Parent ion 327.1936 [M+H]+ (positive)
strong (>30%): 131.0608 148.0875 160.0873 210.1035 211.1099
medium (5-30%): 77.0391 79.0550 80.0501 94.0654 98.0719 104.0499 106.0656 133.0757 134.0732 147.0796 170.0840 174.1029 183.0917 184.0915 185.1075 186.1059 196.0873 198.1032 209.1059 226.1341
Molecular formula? C17H22N6O. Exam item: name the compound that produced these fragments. 2-{3-hydroxy-3-[(4-methyl-4H-1,2,4-triazol-3-yl)methyl]piperidin-1-yl}-4,6-dimethylpyridine-3-carbonitrile. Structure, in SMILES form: C1(O)(Cc2nncn2C)CCCN(c2nc(C)cc(C)c2C#N)C1. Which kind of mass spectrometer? Bruker timsTOF Pro 2. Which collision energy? 60 eV. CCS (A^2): 174.1.
